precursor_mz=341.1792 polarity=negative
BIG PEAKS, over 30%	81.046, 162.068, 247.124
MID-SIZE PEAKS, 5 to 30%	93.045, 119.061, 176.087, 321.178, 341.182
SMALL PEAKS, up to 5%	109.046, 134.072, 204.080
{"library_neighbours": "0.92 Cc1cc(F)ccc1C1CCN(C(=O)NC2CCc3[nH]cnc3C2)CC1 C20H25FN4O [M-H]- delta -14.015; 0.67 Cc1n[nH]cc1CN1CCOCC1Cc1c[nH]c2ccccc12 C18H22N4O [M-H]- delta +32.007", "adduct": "[M-H]-", "neutral_mass": "342.1856", "formula": "C19H23FN4O", "precursor_ion": "C19H22FN4O-", "groups": "urea, benzene ring, pyrrolidine, imidazole, aryl fluoride", "smiles": "n1c[nH]c2c1CC(NC(=O)N1CCC(Cc3ccc(F)cc3)C1)CC2", "instrument": "Bruker timsTOF Pro 2", "collision_energy": "40 eV", "ccs": "180.3"}
